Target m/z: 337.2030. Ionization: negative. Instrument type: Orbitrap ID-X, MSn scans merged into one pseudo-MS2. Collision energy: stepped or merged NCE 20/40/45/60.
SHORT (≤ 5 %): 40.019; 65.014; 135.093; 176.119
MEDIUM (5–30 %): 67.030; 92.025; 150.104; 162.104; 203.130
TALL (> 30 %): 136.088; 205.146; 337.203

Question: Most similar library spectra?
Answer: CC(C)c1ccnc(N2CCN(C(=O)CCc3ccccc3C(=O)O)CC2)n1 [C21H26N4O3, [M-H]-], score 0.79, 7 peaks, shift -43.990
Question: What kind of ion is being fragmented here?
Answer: [M-H]-
Question: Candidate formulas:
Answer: C20H26N4O (-1.1 ppm), C12H28ClFN8 (-2.0 ppm), C17H27FN4O2 (-4.5 ppm); 12 CHNOPSFCl formulas within 5 ppm
Question: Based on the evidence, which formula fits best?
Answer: C20H26N4O
Question: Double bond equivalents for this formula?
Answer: 10
Question: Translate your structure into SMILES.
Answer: CC(C)c1nccc(NC2CCN(C(=O)CCc3ccccc3)C2)n1
